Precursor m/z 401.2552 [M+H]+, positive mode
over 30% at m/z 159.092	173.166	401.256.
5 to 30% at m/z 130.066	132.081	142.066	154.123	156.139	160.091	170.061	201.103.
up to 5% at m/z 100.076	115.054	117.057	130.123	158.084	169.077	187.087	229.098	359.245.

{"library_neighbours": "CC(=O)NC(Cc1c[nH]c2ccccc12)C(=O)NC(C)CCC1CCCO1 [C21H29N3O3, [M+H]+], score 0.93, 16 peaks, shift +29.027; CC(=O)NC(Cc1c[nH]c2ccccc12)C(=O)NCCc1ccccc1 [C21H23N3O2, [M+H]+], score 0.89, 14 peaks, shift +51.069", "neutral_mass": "400.2474", "formula": "C22H32N4O3", "precursor_ion": "C22H33N4O3+", "groups": "amide, tertiary amine, benzene ring, indole, morpholine", "smiles": "CC(=O)NC(Cc1c[nH]c2ccccc12)C(=O)NCC1CN(CC(C)C)CCO1", "name": "2-acetamido-3-(1H-indol-3-yl)-N-{[4-(2-methylpropyl)morpholin-2-yl]methyl}propanamide", "instrument": "Bruker timsTOF Pro 2", "collision_energy": "20/40/60 eV combined", "ccs": "199.7"}
